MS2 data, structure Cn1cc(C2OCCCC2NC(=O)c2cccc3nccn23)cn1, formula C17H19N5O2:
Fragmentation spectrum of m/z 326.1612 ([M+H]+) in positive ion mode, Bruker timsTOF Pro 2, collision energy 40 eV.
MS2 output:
strong (>30%): 162.067 [C8H8N3O+] 145.041 [C8H5N2O+]
medium (5-30%): 119.061 [C7H7N2+] 165.103 [C9H13N2O+] 117.046 [C7H5N2+] 95.061 [C5H7N2+] 118.053 [C7H6N2+] 326.160 241.108 225.114 137.071 [C7H9N2O+] 244.109 [C13H14N3O2+]
weak (<5%): 132.069 [C8H8N2+] 212.106 163.051 [C8H7N2O2+] 78.034 [C5H4N+] 83.061 [C4H7N2+] 226.096 109.076 [C6H9N2+] 174.066 [C9H8N3O+]
